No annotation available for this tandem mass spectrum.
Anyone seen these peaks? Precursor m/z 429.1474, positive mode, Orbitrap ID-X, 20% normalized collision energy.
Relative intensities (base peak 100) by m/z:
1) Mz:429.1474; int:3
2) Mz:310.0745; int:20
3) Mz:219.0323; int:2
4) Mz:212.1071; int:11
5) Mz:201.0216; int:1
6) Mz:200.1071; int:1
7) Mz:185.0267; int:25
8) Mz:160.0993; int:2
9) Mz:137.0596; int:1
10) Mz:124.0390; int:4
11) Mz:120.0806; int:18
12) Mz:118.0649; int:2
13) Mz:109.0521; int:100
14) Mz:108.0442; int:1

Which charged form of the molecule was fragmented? [M+H]+
Determine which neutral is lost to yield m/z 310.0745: C8H9N
Molecular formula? C22H24N2O5S
Please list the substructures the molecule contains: methoxy, aniline nitrogen, sulfonamide, benzene ring, furan
Report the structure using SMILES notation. COc1ccc(OC)c(S(=O)(=O)NCC(c2ccco2)N2CCc3ccccc32)c1
